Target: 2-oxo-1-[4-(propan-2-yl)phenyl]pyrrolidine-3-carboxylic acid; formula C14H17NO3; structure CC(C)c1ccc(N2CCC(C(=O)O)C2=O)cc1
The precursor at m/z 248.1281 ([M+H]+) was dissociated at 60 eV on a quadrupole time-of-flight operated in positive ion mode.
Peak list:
|| MZ || Int. ||
|| 91.0546 || 100 ||
|| 117.0578 || 38 ||
|| 130.0658 || 36 ||
|| 115.0547 || 25 ||
|| 77.0396 || 22 ||
|| 118.0654 || 19 ||
|| 132.0817 || 16 ||
